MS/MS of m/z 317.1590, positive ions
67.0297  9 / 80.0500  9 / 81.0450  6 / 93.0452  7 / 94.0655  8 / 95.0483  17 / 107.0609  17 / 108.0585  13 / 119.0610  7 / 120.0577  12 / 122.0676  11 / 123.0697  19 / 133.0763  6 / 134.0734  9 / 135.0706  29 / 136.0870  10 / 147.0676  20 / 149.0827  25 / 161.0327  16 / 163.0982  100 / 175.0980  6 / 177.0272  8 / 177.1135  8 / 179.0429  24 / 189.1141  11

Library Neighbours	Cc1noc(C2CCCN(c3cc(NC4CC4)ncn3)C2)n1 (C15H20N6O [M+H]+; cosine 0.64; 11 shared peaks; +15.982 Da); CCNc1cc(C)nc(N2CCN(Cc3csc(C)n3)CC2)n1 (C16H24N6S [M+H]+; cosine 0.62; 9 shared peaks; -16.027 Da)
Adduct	[M+H]+
Formula	C14H19F3N4O
Fragments	163.0982 C8H11N4+; 149.0827 C7H9N4+; 95.0483 C6H7O+
Smiles	CC1(C)CN(c2cc(NC3CC3)ncn2)CC(C(F)(F)F)O1
Instrument	Bruker timsTOF Pro 2
Collision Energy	60 eV
Ccs	174.6
